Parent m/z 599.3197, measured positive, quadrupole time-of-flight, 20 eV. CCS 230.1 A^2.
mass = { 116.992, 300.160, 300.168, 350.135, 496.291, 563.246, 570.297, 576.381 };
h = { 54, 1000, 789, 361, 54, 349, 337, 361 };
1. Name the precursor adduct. [2M+H]+
2. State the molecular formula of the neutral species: C15H25NO3S
